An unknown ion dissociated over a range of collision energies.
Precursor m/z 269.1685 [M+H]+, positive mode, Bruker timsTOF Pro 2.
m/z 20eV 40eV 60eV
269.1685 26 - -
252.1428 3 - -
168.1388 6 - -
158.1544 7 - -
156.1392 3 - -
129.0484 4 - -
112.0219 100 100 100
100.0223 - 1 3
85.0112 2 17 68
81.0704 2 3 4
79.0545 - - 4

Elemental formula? C14H24N2OS. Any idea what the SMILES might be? Cc1ncsc1CNC(CCO)C1CCCCC1.
